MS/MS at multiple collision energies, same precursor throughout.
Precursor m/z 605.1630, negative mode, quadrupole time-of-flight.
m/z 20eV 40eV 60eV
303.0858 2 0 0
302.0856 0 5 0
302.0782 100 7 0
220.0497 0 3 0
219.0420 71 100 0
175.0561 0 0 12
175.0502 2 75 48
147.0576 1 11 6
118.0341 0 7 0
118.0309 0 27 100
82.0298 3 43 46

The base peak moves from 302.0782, C14H12N3O5-, at the lowest energy to 118.0309, C7H4NO-, at the highest.
Adduct: [2M-H]-
Fragments: 302.0782 C14H12N3O5-, 175.0502 C9H7N2O2-, 147.0576 C8H7N2O-, 118.0309 C7H4NO-, 82.0298 C4H4NO-
Formula: C14H13N3O5
Smiles: n1oc(C)cc1C(=O)Nc1cccc(C(=O)NCC(=O)O)c1
